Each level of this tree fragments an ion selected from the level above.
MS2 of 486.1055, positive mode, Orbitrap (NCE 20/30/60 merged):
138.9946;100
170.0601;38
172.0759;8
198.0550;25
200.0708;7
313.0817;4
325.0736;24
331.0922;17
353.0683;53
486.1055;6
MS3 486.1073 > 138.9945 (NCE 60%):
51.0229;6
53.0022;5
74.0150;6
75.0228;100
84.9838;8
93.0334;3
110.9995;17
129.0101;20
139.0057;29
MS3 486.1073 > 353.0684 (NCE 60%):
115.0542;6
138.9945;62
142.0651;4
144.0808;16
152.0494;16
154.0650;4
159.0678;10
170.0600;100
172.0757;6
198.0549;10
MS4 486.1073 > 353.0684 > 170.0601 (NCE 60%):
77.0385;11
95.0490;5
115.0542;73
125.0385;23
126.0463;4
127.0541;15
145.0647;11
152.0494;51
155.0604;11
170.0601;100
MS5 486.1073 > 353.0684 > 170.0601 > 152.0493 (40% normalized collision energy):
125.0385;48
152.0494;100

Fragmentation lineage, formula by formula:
C23H21ClN3O7+ -(C16H17N3O6)-> C7H4ClO+
C23H21ClN3O7+ -(C4H7NO4)-> C19H14ClN2O3+ -(C8H6ClNO2)-> C11H8NO+ -(H2O)-> C11H6N+
Which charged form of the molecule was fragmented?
[M+H]+
Formula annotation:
C23H20ClN3O7
SMILES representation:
O=C(O)CC(NC(=O)C(Cc1cc(=O)[nH]c2ccccc12)NC(=O)c1ccc(Cl)cc1)C(=O)O
